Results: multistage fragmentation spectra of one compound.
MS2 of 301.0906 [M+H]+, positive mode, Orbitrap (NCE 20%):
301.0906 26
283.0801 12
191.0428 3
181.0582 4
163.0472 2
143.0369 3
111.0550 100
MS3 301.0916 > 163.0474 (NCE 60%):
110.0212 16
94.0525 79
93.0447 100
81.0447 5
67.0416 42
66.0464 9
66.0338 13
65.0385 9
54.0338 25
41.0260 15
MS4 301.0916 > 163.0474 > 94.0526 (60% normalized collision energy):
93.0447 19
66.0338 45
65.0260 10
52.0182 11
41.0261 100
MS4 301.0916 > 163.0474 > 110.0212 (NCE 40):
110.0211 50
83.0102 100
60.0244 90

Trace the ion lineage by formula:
C12H12F3N4O2+ -(C6H6N2O2)-> C6H6F3N2+ -(CF3)-> C5H6N2+
C12H12F3N4O2+ -(C6H6N2O2)-> C6H6F3N2+ -(C3H3N)-> C3H3F3N+
1. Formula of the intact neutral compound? C12H11F3N4O2
2. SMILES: FC(F)(F)Cn1ccc(CC(=O)Nc2ncccc2O)n1
3. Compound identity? N-(3-hydroxypyridin-2-yl)-2-[1-(2,2,2-trifluoroethyl)-1H-pyrazol-3-yl]acetamide
